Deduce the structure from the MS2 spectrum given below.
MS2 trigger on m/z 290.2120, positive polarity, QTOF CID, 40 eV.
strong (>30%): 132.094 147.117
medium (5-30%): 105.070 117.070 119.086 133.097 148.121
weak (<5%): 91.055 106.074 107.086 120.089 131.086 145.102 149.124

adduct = [M+H]+
neutral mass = 289.2042
precursor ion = C18H28NO2+
fragments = 147.117 C11H15+, 132.094 C10H12+, 119.086 C9H11+
diagnostic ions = 91.055 = benzyl/tropylium
formula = C18H27NO2
smiles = c1cc(CNC(=O)CC2(OC)CCC2)ccc1C(C)(C)C
